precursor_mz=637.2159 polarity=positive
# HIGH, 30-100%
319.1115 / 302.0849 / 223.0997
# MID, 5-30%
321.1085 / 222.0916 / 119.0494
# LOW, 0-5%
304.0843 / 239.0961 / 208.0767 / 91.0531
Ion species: [2M+H]+
Neutral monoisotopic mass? 318.1038
What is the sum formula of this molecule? C16H18N2O3S
Which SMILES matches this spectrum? Cc1ccc(NC(=O)c2cccc(CN)c2)cc1S(C)(=O)=O
Instrument: Bruker timsTOF Pro 2
CE: 20/40/60 eV combined
CCS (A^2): 236.5
